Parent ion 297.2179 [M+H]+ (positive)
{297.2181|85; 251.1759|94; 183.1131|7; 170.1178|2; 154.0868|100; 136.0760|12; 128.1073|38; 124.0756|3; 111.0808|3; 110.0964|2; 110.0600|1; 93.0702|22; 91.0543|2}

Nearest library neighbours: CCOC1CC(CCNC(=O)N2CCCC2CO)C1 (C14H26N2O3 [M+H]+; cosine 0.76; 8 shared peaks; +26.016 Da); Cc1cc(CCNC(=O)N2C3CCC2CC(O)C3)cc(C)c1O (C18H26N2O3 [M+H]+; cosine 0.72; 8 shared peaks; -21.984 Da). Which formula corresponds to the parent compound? C16H28N2O3. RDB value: 4. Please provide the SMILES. CCOC1CC(CCNC(=O)N2C3CCC2CC(O)C3)C1. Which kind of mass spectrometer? Bruker timsTOF Pro 2. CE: 20 eV. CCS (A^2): 172.6.
